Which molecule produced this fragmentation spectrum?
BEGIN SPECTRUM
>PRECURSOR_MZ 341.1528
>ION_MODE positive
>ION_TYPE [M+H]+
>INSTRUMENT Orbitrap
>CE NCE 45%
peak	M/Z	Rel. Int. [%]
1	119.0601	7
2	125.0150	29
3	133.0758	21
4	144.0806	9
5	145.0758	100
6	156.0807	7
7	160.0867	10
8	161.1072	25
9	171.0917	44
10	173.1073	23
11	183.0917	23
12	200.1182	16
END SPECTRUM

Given [M+H]+, one obtains M = 341.1528 - 1.0073 = 340.1455 Da.
There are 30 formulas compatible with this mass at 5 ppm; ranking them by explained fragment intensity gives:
C19H21ClN4 +0.1 ppm, 100%
C15H22FN4O2P -2.7 ppm, 100%
C16H22ClFN4O -3.2 ppm, 93%
C17H20N6S -4.4 ppm, 91%
Fragment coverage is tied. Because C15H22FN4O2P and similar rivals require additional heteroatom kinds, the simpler C19H21ClN4 is chosen (+0.1 ppm; RDBE 11).
Which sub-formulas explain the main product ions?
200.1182 C12H14N3+, loss of C7H8ClN
183.0917 C12H11N2+, loss of C7H11ClN2
173.1073 C11H13N2+, loss of C8H9ClN2
171.0917 C11H11N2+, loss of C8H11ClN2
161.1072 C10H13N2+, loss of C9H9ClN2
160.0867 C9H10N3+, loss of C10H12ClN
145.0758 C9H9N2+, loss of C10H13ClN2
133.0758 C8H9N2+, loss of C11H13ClN2
125.0150 C7H6Cl+, loss of C12H16N4; chlorobenzyl
Assign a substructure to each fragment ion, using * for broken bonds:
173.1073 *c1ccccc1NC1(*)CCNCC1
171.0917 *c1ccccc1NC1(*)CCNCC1
125.0150 *Cc1cccc(Cl)c1
The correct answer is Liproxstatin-1, C19H21ClN4, SMILES Clc1cccc(CN=C2Nc3ccccc3NC23CCNCC3)c1.
